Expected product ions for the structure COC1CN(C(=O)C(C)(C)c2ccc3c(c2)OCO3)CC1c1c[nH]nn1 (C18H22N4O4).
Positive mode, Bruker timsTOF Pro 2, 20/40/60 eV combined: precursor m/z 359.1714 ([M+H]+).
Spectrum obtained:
below 5%: 79.0546 / 103.0550
5-30%: 105.0706 / 133.0658 / 135.0449 / 169.1096 / 359.1721
above 30% of base peak: 163.0765
CCS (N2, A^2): 182.0
